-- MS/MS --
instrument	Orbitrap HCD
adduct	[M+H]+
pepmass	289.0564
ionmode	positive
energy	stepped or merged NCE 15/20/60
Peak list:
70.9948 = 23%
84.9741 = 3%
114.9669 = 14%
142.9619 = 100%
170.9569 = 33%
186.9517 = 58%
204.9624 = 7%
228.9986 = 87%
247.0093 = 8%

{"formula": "C12H16O4S2", "groups": "ester, thioether", "name": "malotilate", "smiles": "S1C=CSC1=C(C(=O)OC(C)C)C(=O)OC(C)C"}
